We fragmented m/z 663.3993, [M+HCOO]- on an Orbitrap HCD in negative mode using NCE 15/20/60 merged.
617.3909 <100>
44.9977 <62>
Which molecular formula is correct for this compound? C34H50N8O3. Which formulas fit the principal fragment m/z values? 617.3909 C34H49N8O3-. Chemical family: Organoheterocyclic compounds > Pteridines and derivatives. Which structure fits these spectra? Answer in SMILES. CCC1C(=O)N(C)c2cnc(Nc3ccc(C(=O)NC4CCC(N5CCN(CC6CC6)CC5)CC4)cc3OC)nc2N1C(C)C. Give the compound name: Volasertib.
